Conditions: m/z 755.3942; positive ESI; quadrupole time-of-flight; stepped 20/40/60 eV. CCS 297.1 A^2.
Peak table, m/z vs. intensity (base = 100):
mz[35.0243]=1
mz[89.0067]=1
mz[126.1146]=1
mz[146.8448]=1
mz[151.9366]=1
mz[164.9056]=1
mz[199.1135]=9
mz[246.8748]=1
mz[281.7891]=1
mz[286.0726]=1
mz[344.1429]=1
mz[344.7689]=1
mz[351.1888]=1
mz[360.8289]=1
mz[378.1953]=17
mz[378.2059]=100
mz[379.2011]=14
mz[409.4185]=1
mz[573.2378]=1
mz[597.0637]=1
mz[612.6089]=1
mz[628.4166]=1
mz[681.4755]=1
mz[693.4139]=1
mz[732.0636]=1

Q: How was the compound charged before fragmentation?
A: [2M+H]+
Q: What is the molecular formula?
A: C17H26F3N3O3
Q: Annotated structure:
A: C(=O)(Cc1cc(=O)n(CC(C)C)[nH]1)N1CCC(C(C)(O)C(F)(F)F)CC1
